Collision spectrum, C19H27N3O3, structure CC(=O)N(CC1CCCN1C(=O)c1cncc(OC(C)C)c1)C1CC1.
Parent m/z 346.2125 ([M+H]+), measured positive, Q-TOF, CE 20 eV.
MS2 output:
INTENSE, over 30%: [346.2131	165.1392]
MODERATE, 5 to 30%: [286.1926	304.2034	247.1454	164.0713	126.0922	288.1717]
